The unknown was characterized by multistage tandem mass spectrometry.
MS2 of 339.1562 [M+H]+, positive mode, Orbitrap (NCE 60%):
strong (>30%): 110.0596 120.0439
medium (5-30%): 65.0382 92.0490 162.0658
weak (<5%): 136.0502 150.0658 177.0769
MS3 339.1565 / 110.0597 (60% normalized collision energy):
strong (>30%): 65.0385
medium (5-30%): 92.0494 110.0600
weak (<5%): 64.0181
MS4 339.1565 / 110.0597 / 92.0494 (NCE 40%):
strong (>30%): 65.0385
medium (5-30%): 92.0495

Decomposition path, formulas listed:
C17H19N6O2+, minus C11H11N5O gives C6H8NO+, minus H2O gives C6H6N+
Elemental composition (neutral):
C17H18N6O2
Proposed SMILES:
Cc1noc2ncnc(N3CCN(C(=O)Cc4ccccn4)CC3)c12
